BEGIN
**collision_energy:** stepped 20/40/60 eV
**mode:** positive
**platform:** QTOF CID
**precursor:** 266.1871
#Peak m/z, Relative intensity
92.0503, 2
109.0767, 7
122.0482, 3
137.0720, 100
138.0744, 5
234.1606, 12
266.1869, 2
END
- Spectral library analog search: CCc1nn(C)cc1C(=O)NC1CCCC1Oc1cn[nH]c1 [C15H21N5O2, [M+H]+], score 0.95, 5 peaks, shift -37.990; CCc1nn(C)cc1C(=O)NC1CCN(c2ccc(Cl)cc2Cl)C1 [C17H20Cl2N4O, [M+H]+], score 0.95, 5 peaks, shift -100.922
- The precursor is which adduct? [M+H]+
- Give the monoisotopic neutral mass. 265.1790
- Which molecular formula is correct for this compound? C14H23N3O2
- What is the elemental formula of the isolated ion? C14H24N3O2+
- Major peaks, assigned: 234.1606 C13H20N3O+; 137.0720 C7H9N2O+; 109.0767 C6H9N2+
- In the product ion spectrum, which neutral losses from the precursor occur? CH4O (methanol) to 234.1606
- In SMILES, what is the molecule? CCc1nn(C)cc1C(=O)N1CCC(C)(OC)CC1
